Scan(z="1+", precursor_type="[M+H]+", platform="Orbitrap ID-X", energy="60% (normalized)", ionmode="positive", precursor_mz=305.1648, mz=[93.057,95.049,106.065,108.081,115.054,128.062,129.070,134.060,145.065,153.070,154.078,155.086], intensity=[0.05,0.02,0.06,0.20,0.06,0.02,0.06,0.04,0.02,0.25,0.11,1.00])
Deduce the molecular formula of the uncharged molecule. C20H20N2O
Assigned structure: c1ccc(C(C)NC(=O)c2cc(N)ccc2C)c2ccccc12
